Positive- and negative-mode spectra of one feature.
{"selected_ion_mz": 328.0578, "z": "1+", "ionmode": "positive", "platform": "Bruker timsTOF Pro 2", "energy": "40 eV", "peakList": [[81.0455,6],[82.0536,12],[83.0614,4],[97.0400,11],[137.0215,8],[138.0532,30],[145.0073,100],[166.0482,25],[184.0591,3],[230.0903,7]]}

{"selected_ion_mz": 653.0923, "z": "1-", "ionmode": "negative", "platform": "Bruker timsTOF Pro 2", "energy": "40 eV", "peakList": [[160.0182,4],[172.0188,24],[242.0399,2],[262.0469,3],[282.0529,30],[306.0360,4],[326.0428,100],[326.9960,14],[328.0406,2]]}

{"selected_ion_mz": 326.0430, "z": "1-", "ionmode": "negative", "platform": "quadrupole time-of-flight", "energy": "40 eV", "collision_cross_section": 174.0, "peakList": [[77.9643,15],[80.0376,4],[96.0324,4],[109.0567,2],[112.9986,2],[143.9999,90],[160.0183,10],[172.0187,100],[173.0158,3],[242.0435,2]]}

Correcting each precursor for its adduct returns 327.0505 from 328.0578 as [M+H]+, 327.0498 from 653.0923 as [2M-H]-, 327.0503 from 326.0430 as [M-H]-.
FORMULA: C10H12F3N3O4S
FRAGMENTS: from the [M-H]- precursor, 172.0187 C5H6N3O2S-; 160.0183 C4H6N3O2S-; 80.0376 C4H4N2-; 77.9643 NO2S-
SMILES: Cc1[nH]ncc1S(=O)(=O)N1CC(C(=O)O)C(C(F)(F)F)C1
